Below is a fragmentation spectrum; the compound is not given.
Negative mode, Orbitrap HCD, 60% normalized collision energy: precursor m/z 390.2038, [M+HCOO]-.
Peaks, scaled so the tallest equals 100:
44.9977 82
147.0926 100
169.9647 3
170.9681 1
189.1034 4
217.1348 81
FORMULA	C19H27N3O3
SMILES	CC(C)C(=O)N1CCCc2ccc(NC(=O)NCC3CCCO3)cc21
